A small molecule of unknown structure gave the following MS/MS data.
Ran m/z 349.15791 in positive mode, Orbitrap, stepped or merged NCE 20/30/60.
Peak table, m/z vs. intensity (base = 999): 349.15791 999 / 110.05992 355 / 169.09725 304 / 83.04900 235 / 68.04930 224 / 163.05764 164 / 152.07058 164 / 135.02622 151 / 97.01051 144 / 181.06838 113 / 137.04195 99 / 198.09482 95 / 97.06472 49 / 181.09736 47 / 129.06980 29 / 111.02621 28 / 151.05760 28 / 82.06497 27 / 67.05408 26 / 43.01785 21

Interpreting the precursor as [M+H]+ gives M = 349.15791 - 1.0073, i.e. 348.1506 Da.
Candidate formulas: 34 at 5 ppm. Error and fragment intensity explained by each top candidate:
C18H24N2O3S -0.4 ppm, 100%
C12H25N6O2PS +2.6 ppm, 100%
C15H25FN2O4S -3.7 ppm, 99%
C11H21FN8O2S +4.1 ppm, 100%
Candidate C18H24N2O3S preferred (-0.4 ppm, RDBE 8); candidates such as C12H25N6O2PS achieve the same coverage only with more heteroatom kinds.
So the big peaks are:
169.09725 C8H13N2O2+, loss of C10H12OS
163.05764 C10H11S+, loss of C8H14N2O3
110.05992 C6H8NO+, loss of C12H17NO2S
83.04900 C5H7O+, loss of C13H18N2O2S
68.04930 C4H6N+, loss of C14H19NO3S
Pieces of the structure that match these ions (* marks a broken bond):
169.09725 *NC(=O)CCc1c(C)noc1C
110.05992 *Cc1c(C)noc1C
83.04900 *C1(*)CCOCC1
ID: Cc1noc(C)c1CCC(=O)NCC1(c2ccsc2)CCOCC1  FORMULA: C18H24N2O3S
Positional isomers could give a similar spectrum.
